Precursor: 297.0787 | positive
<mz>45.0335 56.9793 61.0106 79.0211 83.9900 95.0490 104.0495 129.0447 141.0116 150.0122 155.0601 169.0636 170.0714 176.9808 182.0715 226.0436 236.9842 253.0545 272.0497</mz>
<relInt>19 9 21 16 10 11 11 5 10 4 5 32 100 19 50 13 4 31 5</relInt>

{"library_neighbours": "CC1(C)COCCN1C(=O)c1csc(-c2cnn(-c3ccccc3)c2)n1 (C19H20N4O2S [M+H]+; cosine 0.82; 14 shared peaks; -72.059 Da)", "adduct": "[M+H-2H2O]+", "formula": "C17H17ClN2O3", "fragments": "129.0447 C8H5N2+, 104.0495 C7H6N+, 45.0335 C2H5O+", "groups": "amide; benzene ring; pyridine; aryl chloride", "smiles": "C1OCCC1Oc1cc(C(=O)Nc2cc(Cl)ccc2C)ccn1", "instrument": "Orbitrap ID-X", "collision_energy": "60% (normalized)"}
